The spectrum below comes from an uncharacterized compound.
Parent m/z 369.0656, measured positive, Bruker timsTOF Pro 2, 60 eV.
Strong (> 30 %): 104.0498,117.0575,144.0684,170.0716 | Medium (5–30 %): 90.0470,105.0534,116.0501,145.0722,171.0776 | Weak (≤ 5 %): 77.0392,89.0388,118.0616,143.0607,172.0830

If [M+H]+ is correct, the neutral compound is 369.0656 - 1.0073 = 368.0583 Da.
Taking C17H12N4O4S from the 168 candidates at 10 ppm (+1.1 ppm error, RDBE 14).
Subformula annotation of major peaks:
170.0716 C10H8N3+, loss of C7H5NO4S
77.0392 C6H5+, loss of C11H8N4O4S; phenyl
Fragment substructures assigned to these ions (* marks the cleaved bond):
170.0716 *Nc1cnc(-c2ccccc2)nc1
77.0392 *c1ccccc1
The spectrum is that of 2-oxo-N-(2-phenylpyrimidin-5-yl)-2,3-dihydro-1,3-benzoxazole-6-sulfonamide, C17H12N4O4S, SMILES c1c(S(=O)(=O)Nc2cnc(-c3ccccc3)nc2)ccc2[nH]c(=O)oc12.
Positional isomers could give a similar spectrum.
